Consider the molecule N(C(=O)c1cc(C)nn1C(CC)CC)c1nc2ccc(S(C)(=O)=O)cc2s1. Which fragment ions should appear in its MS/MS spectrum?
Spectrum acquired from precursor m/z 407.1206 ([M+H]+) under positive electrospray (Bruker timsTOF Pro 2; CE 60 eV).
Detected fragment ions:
109.0403 100 C5H5N2O+
150.0251 9 C7H6N2S+
229.0106 7
